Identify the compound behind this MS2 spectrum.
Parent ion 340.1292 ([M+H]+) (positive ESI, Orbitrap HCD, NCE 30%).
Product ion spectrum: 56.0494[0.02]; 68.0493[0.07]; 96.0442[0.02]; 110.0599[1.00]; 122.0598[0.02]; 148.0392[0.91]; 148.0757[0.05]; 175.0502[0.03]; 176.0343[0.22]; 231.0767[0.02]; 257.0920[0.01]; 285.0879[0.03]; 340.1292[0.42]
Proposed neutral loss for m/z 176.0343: C9H12N2O. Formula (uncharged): C18H17N3O4. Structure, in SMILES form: Cc1cc(OC2CN(C(=O)Cn3c(=O)oc4ccccc43)C2)ccn1.
